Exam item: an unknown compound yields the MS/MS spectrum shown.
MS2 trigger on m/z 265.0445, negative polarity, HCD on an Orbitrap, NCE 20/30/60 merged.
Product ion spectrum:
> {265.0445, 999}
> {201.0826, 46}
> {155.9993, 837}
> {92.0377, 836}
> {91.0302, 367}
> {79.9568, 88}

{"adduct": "[M-H]-", "precursor_ion": "C12H10FN2O2S-", "fragments": "155.9993 C5H4N2O2S-, 92.0377 C5H4N2-, 91.0302 C5H3N2-", "formula": "C12H11FN2O2S", "rdbe": "8", "smiles": "O=S(=O)(Cc1ccc(F)cc1)Nc1cccnc1"}
